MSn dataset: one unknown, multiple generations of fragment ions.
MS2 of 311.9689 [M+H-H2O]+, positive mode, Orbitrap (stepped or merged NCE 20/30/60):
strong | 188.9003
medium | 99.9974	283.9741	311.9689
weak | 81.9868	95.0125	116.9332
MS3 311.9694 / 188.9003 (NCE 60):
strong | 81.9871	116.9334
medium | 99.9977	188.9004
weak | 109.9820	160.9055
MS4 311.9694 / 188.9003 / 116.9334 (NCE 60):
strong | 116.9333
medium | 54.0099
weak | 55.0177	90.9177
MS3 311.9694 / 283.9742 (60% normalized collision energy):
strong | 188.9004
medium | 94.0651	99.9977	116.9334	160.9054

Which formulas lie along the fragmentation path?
C12H11BrNO2S+, minus C7H9NO gives C5H2BrOS+
C12H11BrNO2S+, minus CO gives C11H11BrNOS+
Suggest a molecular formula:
C12H12BrNO3S
Canonical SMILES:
CC(O)(CNC(=O)c1cc(Br)cs1)c1ccco1
